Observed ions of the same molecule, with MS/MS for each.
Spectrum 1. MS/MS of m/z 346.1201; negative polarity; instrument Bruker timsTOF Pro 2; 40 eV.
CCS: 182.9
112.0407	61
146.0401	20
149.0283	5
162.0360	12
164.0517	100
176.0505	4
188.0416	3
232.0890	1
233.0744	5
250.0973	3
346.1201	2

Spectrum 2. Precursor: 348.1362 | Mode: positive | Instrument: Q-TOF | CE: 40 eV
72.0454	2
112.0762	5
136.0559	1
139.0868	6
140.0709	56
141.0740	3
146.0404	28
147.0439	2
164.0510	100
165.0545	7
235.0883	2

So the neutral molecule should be 347.1274 from 346.1201 as [M-H]-, 347.1289 from 348.1362 as [M+H]+.
{"formula": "C17H18FN3O4", "fragments": "from the [M+H]+ precursor, 164.0510 C9H7FNO+, 146.0404 C9H5FN+, 140.0709 C7H10NO2+, 139.0868 C7H11N2O+, 112.0762 C6H10NO+", "smiles": "O=C1CC(C(=O)NCCN2C(=O)CCCC2=O)c2ccc(F)cc2N1"}
